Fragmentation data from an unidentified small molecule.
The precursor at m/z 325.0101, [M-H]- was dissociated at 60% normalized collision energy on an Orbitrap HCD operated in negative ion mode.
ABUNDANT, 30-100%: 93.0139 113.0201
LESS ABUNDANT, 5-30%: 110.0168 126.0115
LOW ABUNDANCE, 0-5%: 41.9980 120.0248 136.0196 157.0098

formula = C13H8F2N2O4S
name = 2,4-DIFLUORO-N-[3-(FURAN-3-YL)-1,2-OXAZOL-5-YL]BENZENE-1-SULFONAMIDE
smiles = O=S(=O)(Nc1cc(-c2ccoc2)no1)c1ccc(F)cc1F
